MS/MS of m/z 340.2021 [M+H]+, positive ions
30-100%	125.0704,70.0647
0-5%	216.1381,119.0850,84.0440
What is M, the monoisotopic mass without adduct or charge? 339.1947. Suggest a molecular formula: C20H25N3O2. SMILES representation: Cc1cccc(CCC(=O)N2CCC(Oc3cc(C)nc(C)n3)C2)c1. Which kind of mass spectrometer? Orbitrap ID-X. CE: NCE 30%.
